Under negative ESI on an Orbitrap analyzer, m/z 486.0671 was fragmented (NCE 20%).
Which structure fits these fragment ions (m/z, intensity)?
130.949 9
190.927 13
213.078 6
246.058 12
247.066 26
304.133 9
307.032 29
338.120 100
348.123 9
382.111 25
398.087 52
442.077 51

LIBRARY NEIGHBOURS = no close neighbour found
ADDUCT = [M-H]-
FORMULA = C23H21NO7S2
NEUTRAL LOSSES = CO2 (carbon dioxide) to 442.077
SMILES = COc1cc(C2c3sc(=O)[nH]c3SCC2(CC(=O)O)C(=O)O)ccc1OCc1ccccc1
